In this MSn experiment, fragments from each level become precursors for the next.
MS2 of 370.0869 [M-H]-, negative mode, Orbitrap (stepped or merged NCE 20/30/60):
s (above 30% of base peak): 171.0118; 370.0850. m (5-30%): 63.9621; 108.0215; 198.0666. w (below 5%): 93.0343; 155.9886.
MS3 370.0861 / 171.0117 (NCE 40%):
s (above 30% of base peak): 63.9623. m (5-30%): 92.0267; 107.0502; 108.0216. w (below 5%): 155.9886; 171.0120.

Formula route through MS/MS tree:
C18H16N3O4S-, minus C11H9N3O gives C7H7O3S-
Formula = C18H17N3O4S
Smiles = COc1ccc(S(=O)(=O)Nc2cccnc2Nc2ccc(O)cc2)cc1
